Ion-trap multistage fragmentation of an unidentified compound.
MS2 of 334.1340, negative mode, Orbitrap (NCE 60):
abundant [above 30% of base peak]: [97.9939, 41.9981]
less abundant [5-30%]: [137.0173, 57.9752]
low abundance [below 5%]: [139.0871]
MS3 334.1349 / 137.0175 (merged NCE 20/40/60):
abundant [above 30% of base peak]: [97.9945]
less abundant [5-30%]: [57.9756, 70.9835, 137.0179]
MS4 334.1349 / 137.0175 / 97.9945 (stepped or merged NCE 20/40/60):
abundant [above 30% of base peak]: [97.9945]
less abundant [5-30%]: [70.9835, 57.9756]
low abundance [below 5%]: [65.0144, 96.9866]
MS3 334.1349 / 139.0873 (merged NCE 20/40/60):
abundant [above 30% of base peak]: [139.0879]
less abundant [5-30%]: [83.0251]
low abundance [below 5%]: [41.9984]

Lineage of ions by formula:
C15H20N5O2S-, minus C9H15N3O2 gives C6H5N2S-, minus C3H3 gives C3H2N2S-
C15H20N5O2S-, minus C8H9N3OS gives C7H11N2O-
- Determine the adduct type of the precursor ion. [M-H]-
- Give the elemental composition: C15H21N5O2S
- Known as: 3-methyl-N-{1-[(methylcarbamoyl)methyl]piperidin-4-yl}imidazo[2,1-b][1,3]thiazole-2-carboxamide
- Assigned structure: s1c(C(=O)NC2CCN(CC(=O)NC)CC2)c(C)n2ccnc12
